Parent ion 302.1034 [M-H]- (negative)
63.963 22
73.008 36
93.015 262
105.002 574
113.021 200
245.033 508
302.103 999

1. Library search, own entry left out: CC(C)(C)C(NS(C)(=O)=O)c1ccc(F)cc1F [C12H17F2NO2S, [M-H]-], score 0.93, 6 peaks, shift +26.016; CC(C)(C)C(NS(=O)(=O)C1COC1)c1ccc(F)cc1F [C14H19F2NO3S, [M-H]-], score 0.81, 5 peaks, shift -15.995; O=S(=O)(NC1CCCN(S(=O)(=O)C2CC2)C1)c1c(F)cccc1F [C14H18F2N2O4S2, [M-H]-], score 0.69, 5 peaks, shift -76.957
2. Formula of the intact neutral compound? C14H19F2NO2S
3. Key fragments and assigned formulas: 245.033 C10H9F2NO2S-, 113.021 C6H3F2-, 105.002 C3H5O2S-, 93.015 C6H2F-, 73.008 C6H-
4. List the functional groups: sulfonamide; benzene ring; aryl fluoride
5. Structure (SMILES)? CC(C)(C)C(NS(=O)(=O)C1CC1)c1ccc(F)cc1F
6. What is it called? N-[1-(2,4-difluorophenyl)-2,2-dimethylpropyl]cyclopropanesulfonamide
7. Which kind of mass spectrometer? Bruker timsTOF Pro 2
8. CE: stepped 20/40/60 eV
9. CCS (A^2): 163.9
